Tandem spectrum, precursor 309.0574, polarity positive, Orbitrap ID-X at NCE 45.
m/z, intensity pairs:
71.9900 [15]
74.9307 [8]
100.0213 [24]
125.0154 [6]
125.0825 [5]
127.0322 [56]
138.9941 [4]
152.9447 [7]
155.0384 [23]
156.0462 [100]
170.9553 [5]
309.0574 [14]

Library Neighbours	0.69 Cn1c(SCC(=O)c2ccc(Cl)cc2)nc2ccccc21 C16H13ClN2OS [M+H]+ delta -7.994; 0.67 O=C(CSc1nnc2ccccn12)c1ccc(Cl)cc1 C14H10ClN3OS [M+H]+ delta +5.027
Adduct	[M+H]+
Neutral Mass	308.0499
Formula	C13H13ClN4OS
Fragments	156.0462 C5H8N4S+; 155.0384 C5H7N4S+; 125.0825 C5H9N4+; 125.0154 C7H6Cl+; 71.9900 C2H2NS+
Smiles	c1(C(=O)CSC2=NNC3=NCCCN32)ccc(Cl)cc1
